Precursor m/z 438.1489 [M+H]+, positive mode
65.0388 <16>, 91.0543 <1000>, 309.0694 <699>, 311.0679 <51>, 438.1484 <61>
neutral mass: 437.1409
candidate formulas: C15H31Cl2FN3O4P (+0.7 ppm), C23H23N3O4S (+1.6 ppm), C15H22ClF2N7O4 (+6.0 ppm), C16H24FN3O10 (-6.7 ppm), C13H18F3N9O5 (+7.6 ppm); 210 CHNOPSFCl formulas within 10 ppm
formula: C23H23N3O4S
fragments: 309.0694 C17H13N2O2S+; 91.0543 C7H7+
smiles: c1(Cn2c(SCC(=O)N3CCC(C(=O)O)CC3)nc3ccccc3c2=O)ccccc1
instrument: Bruker timsTOF Pro 2
collision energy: 20/40/60 eV combined
ccs: 203.5
